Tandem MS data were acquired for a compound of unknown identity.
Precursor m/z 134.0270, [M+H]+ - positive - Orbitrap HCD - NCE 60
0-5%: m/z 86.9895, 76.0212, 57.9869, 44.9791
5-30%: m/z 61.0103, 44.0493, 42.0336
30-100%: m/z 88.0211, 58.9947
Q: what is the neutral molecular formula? C4H7NO2S
What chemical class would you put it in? Carboxylic acids and derivatives
functional_groups: carboxylic acid, secondary amine, thioether
What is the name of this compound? Timonacic
Report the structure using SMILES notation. O=C(O)C1CSCN1
